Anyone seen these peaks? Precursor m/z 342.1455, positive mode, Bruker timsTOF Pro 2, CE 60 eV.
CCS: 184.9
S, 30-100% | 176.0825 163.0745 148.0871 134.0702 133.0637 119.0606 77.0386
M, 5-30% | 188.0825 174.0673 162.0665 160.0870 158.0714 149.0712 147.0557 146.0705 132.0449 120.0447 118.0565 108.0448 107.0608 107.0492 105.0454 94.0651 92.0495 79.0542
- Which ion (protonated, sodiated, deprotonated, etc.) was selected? [M+H]+
- Composition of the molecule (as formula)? C18H19N3O4
- Can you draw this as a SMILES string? Cc1occc1-c1cc(NC(=O)COc2ccccc2)n(CCO)n1
